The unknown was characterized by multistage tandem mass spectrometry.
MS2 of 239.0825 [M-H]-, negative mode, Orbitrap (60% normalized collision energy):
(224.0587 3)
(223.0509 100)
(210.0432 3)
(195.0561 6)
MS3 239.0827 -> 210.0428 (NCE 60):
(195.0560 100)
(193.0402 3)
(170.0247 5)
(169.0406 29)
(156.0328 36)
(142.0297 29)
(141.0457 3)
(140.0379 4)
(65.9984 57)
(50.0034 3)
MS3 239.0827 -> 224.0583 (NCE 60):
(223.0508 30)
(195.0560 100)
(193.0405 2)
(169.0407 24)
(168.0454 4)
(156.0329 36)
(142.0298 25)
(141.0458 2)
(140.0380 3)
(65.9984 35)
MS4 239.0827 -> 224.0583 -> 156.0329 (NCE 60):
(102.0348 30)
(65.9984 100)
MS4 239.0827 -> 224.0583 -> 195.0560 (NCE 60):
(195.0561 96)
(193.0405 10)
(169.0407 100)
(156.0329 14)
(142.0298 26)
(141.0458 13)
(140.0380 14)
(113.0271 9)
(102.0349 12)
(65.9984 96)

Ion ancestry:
C14H11N2O2- -(C2H5)-> C12H6N2O2-
C14H11N2O2- -(CH3)-> C13H8N2O2- -(CHO)-> C12H7N2O-
Formula: C14H12N2O2. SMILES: CC(C)c1nc2c([nH]1)C(=O)C(=O)c1ccccc1-2.
